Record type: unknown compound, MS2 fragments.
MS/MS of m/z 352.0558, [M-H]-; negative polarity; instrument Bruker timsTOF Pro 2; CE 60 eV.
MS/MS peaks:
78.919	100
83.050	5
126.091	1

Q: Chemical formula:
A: C16H20BrNO3
Q: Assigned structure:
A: CC(CC(=O)O)CC(=O)N1CCCC1c1cccc(Br)c1
Q: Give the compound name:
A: 5-[2-(3-bromophenyl)pyrrolidin-1-yl]-3-methyl-5-oxopentanoic acid
